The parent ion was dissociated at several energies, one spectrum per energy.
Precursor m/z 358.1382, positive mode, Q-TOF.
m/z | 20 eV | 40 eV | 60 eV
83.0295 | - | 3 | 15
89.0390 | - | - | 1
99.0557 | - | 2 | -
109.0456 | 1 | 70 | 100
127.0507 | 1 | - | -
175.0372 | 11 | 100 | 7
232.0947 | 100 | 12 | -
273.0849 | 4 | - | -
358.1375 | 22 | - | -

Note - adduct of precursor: [M+H]+. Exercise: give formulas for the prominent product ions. 232.0947 C11H13F3NO+; 175.0372 C8H6F3O+. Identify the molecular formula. C16H18F3N3O3. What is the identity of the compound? N-(5-methyl-1,2-oxazol-3-yl)-2-({[2-(trifluoromethoxy)phenyl]methyl}amino)butanamide. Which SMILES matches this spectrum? O=C(Nc1cc(C)on1)C(CC)NCc1ccccc1OC(F)(F)F.
